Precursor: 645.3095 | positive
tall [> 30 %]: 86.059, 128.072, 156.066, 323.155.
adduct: [2M+H]+
formula: C14H21F3N2O3
fragments: 156.066 C7H10NO3+, 128.072 C6H10NO2+, 86.059 C4H8NO+
smiles: CC(=O)N1CC(O)CC1C(=O)N(CCC(F)(F)F)CC1CC1
instrument: Bruker timsTOF Pro 2
collision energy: stepped 20/40/60 eV
